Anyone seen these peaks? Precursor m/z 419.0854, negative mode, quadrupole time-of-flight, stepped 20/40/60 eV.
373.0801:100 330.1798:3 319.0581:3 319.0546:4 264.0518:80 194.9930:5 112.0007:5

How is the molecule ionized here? [M+HCOO]-. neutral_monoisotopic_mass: 374.0870. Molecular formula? C14H14ClF3N6O. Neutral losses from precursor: CH2O2 (formic acid from the adduct) to 373.0801. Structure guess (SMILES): O=C(Cn1ccnn1)N1CCN(c2ncc(C(F)(F)F)cc2Cl)CC1.
